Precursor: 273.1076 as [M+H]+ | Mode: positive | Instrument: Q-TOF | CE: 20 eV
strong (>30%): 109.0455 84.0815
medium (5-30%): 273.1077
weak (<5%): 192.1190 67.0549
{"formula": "C12H17FN2O2S", "groups": "primary amine; sulfonamide; benzene ring; aryl fluoride", "smiles": "NCC(NS(=O)(=O)Cc1ccccc1F)C1CC1"}
